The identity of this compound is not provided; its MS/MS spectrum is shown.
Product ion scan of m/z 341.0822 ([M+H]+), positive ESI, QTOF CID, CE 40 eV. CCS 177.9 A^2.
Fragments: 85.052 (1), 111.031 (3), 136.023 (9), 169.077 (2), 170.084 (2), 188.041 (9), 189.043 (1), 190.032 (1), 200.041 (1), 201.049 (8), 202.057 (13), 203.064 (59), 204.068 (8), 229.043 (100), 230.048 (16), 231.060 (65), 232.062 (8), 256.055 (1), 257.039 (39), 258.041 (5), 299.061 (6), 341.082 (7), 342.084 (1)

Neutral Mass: 340.0742
Formula: C15H12N6O2S
Smiles: Cc1nc(-c2ccco2)nc2sc(C(=O)Nc3nnc[nH]3)c(C)c12
